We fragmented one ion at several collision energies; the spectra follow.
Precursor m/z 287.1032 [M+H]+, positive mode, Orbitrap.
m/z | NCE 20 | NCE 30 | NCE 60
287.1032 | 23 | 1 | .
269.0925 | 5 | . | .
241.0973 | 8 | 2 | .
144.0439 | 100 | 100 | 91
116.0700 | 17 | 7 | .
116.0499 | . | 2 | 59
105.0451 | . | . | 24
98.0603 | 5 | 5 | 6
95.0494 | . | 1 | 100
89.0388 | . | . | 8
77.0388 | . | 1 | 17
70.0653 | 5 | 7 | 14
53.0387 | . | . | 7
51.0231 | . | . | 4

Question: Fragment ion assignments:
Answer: 144.0439 C9H6NO+; 116.0700 C5H10NO2+; 116.0499 C8H6N+; 105.0451 C6H5N2+; 77.0388 C6H5+; 70.0653 C4H8N+
Question: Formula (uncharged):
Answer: C15H14N2O4
Question: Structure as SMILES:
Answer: O=C(c1cc(-c2ccccc2)no1)N1CCC(C(=O)O)C1
